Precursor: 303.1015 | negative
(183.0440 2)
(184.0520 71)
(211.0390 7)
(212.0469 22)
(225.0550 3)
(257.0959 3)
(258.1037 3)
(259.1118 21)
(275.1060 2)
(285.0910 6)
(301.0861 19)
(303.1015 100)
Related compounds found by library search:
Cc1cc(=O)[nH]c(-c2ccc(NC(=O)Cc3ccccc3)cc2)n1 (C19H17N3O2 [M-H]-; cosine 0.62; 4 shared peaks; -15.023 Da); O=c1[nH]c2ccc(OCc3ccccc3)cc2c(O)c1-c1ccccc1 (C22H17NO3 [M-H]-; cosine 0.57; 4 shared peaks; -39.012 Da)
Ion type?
[M-H]-
What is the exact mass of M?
304.1099
Determine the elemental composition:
C20H16O3
For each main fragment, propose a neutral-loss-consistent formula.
285.0910 C20H13O2-, 259.1118 C19H15O-, 225.0550 C14H9O3-, 212.0469 C13H8O3-, 211.0390 C13H7O3-, 184.0520 C12H8O2-
Molecular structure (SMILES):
c1(O)c(Cc2ccccc2)c(O)c2cccc3c2c1C(=O)CC3
Which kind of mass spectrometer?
Orbitrap ID-X
CE:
NCE 60
